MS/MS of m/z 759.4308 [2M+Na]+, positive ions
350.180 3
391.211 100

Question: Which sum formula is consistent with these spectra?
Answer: C21H28N4O2
Question: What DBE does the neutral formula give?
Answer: 10
Question: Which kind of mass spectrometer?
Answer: Bruker timsTOF Pro 2
Question: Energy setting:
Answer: 20 eV
Question: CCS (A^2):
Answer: 270.4
